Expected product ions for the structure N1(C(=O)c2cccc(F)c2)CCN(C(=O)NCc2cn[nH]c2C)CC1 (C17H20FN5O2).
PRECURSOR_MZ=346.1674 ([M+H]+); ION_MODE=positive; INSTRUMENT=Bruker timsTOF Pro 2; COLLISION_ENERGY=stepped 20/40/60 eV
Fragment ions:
83.061	11%
95.030	5%
95.061	100%
123.025	14%
235.089	3%
CCS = 172.2
